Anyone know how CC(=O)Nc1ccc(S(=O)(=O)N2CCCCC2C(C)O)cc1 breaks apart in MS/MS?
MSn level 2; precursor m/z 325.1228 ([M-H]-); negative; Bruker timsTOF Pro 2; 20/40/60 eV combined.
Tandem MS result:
325.1232 : 100
198.0219 : 4
197.0152 : 6
149.0481 : 18
134.0248 : 11
133.0535 : 80
118.0302 : 22
91.0437 : 7
Collision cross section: 176.6
